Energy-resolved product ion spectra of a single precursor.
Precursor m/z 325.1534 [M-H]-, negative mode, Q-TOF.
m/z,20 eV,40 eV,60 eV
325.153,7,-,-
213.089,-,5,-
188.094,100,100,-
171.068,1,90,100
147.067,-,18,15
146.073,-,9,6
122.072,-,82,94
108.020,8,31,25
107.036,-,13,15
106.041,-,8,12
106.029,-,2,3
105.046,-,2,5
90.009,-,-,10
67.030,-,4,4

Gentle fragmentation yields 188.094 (C9H10N5-) as the main ion, while stronger fragmentation makes 171.068 (C9H7N4-) the main ion.
{"fragments": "188.094 C9H10N5-; 171.068 C9H7N4-; 122.072 C6H8N3-; 108.020 C4H2N3O-; 107.036 C4H3N4-", "formula": "C15H18N8O", "smiles": "Cc1cc(C)nc(-n2nccc2NC(=O)NCCn2cccn2)n1"}
